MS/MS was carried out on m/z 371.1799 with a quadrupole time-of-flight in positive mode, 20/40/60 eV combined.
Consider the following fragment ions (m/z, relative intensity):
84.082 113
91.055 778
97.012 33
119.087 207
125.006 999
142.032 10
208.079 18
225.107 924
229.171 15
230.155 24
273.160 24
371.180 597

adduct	[M+H]+
neutral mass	370.1715
precursor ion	C21H27N2O2S+
fragments	225.107 C11H17N2OS+; 125.006 C6H5OS+; 91.055 C7H7+
diagnostic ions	91.055 = benzyl/tropylium; 84.082 = tetrahydropyridinium (piperidine type)
formula	C21H26N2O2S
rdbe	10
groups	amide, benzene ring, piperidine, thiophene
smiles	CCC(C(=O)N1CCC(NC(=O)c2ccc(C)s2)CC1)c1ccccc1
